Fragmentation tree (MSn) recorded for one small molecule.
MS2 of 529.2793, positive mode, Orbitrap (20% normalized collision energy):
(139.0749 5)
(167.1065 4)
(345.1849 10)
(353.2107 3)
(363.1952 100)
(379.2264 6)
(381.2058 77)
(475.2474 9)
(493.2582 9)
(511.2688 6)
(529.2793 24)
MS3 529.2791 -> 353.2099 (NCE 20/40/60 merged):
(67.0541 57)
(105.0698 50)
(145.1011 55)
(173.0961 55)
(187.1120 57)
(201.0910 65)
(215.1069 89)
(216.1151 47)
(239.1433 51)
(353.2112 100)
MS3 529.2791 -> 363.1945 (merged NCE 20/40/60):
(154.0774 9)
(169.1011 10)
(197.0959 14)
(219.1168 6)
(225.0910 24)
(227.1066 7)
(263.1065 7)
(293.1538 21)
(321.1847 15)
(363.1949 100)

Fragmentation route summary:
C30H41O8+ -(C7H12O5)-> C23H29O3+
C30H41O8+ -(C6H14O5)-> C24H27O3+
1. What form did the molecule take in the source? [M+H]+
2. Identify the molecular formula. C30H40O8
3. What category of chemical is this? Lipids and lipid-like molecules > Steroids and steroid derivatives
4. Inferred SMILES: CC(CC(=O)CC(C)C1CC(=O)C2(C)C3=C(C(=O)C(O)C12C)C1(C)CCC(=O)C(C)(C)C1CC3=O)C(=O)O
5. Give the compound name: Deacetyl ganoderic acid F
